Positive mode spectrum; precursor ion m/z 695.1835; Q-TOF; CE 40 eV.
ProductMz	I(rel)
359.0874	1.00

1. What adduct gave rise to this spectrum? [2M+Na]+
2. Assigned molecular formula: C16H20N2O2S2
3. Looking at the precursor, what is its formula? C32H40N4NaO4S4+
